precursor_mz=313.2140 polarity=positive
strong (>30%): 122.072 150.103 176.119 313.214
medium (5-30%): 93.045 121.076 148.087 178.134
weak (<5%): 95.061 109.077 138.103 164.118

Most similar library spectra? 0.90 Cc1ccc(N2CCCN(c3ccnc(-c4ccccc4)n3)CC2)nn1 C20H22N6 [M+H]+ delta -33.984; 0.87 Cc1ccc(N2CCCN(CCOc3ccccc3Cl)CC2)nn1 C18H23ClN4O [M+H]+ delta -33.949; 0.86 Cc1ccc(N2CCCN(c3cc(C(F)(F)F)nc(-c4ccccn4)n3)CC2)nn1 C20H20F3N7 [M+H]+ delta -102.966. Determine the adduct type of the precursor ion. [M+H]+. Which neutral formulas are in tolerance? C17H24N6 (+1.5 ppm), C13H29FN2O5 (+2.2 ppm), C14H30F2N2OS (+6.5 ppm); 16 CHNOPSFCl formulas within 10 ppm. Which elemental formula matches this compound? C17H24N6. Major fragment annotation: 178.134 C10H16N3+, 176.119 C10H14N3+, 164.118 C9H14N3+, 150.103 C8H12N3+, 148.087 C8H10N3+, 122.072 C6H8N3+, 121.076 C7H9N2+, 93.045 C5H5N2+. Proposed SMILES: CCc1nc(C)cc(N2CCCN(c3ccc(C)nn3)CC2)n1. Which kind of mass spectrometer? Bruker timsTOF Pro 2. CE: 20/40/60 eV combined. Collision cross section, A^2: 168.3.
